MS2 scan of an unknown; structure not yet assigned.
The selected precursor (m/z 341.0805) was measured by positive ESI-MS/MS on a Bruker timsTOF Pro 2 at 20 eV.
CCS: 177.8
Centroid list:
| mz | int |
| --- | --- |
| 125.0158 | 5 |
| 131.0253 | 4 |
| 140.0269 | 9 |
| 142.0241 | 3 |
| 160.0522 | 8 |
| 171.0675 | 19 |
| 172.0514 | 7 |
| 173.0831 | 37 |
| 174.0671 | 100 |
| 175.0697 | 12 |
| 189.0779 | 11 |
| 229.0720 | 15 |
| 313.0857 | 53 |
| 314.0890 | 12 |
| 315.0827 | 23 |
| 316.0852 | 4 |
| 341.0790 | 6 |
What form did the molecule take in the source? [M+H]+
Neutral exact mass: 340.0727
Formula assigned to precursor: C17H14ClN4O2+
Can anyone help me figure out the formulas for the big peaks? 313.0857 C16H14ClN4O+, 229.0720 C11H9N4O2+, 174.0671 C9H8N3O+
Which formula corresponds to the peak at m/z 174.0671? C9H8N3O+
Mass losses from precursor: CO (carbon monoxide) to 313.0857
Signature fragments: 125.0158 = chlorobenzyl
State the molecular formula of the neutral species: C17H13ClN4O2
Degree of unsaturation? 13
Present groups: amide; lactam; nitrile; benzene ring; pyridine; piperazine; aryl chloride
Candidate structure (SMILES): N#Cc1ccc(C(=O)N2CCNC(=O)C2c2ccccc2Cl)nc1
